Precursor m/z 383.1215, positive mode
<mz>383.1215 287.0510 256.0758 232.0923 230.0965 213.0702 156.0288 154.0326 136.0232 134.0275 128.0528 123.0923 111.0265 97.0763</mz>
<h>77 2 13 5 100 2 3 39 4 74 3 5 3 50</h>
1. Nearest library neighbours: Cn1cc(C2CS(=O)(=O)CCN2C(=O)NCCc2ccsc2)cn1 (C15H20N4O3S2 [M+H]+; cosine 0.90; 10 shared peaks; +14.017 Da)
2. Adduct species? [M+H]+
3. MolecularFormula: C16H22N4O3S2
4. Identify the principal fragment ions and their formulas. 230.0965 C9H16N3O2S+; 134.0275 C4H8NO2S+; 97.0763 C5H9N2+
5. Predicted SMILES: O=C(NCCc1ccsc1)N1CCS(=O)(=O)CC1c1cnn(CC)c1
6. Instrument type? Bruker timsTOF Pro 2
7. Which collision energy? 20 eV
8. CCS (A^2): 187.4
